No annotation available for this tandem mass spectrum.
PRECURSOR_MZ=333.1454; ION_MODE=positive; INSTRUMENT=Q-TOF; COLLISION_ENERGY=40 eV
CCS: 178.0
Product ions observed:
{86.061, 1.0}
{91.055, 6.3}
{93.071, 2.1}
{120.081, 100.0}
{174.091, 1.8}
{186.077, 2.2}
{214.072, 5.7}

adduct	[M+H]+
neutral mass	332.1372
precursor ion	C17H21N2O5+
fragments	214.072 C9H12NO5+; 120.081 C8H10N+; 91.055 C7H7+
formula	C17H20N2O5
rdbe	9
groups	carboxylic acid, amide, lactam, benzene ring, morpholine
smiles	Cc1ccc(N2CC(C(=O)N3CCOC(C(=O)O)C3)CC2=O)cc1
